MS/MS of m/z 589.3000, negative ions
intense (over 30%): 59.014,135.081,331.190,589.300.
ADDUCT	[M-H]-
FORMULA	C32H46O10
FRAGMENTS	331.190 C20H27O4-; 135.081 C9H11O-; 59.014 C2H3O2-
DIAGNOSTIC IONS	59.014 = acetate or sugar cross-ring ion
CLASS	Triterpenoids
SMILES	CC(C)(C(=O)O)C1=CCC2C(C)(C(=O)CC3(C)C(C(C)(O)C(=O)C=CC(C)(C)OC(C)=O)C(O)CC23C)C1CC(=O)O
INSTRUMENT	Orbitrap ID-X
COLLISION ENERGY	NCE 20%
